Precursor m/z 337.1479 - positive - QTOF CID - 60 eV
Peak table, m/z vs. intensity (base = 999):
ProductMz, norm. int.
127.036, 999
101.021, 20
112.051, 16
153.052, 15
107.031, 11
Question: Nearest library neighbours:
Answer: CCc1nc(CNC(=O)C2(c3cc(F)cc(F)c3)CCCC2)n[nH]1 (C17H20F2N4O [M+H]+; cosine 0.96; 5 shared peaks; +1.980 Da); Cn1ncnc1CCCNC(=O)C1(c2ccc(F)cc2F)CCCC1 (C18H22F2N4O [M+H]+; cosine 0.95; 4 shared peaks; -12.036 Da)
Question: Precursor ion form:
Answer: [M+H]+
Question: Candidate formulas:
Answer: C11H21F5N4S (-0.3 ppm), C16H18F2N4O2 (+2.5 ppm), C21H21ClN2 (+3.9 ppm); 55 CHNOPSFCl formulas within 10 ppm
Question: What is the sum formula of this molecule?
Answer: C16H18F2N4O2
Question: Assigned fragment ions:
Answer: 127.036 C7H5F2+
Question: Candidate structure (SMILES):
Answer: O=C(NCCc1n[nH]c(=O)[nH]1)C1(c2ccc(F)cc2F)CCCC1
Question: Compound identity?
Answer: 1-(2,4-difluorophenyl)-N-[2-(5-oxo-4,5-dihydro-1H-1,2,4-triazol-3-yl)ethyl]cyclopentane-1-carboxamide
